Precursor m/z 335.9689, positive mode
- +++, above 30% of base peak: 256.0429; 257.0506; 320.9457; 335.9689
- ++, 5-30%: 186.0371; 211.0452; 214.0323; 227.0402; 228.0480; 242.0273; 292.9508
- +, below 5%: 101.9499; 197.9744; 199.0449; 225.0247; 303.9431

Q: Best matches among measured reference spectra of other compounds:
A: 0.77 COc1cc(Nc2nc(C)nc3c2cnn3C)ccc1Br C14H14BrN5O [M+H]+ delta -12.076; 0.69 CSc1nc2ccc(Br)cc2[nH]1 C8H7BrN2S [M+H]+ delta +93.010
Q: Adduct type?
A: [M+H]+
Q: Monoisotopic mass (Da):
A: 334.9616
Q: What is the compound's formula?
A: C14H10BrNO2S
Q: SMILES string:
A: COc1cc(-c2nc3ccccc3s2)cc(Br)c1O
Q: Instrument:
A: Orbitrap ID-X
Q: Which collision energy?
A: 45% (normalized)
